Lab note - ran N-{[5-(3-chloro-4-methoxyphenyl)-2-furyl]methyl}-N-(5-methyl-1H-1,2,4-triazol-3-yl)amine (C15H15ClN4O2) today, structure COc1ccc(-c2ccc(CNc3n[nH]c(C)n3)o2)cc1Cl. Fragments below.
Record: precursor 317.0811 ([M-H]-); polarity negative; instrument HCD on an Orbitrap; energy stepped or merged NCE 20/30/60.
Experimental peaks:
M/Z | INTENSITY | annotation
317.0804 | 100 | C15H14ClN4O2-
96.0435 | 28 | C3H4N4-
183.0211 | 23 | 
153.9818 | 16 | 
125.9870 | 16 | 
175.0616 | 8 | C8H7N4O-
97.0514 | 8 | C3H5N4-
123.0666 | 6 | 
147.0673 | 6 | C7H7N4-
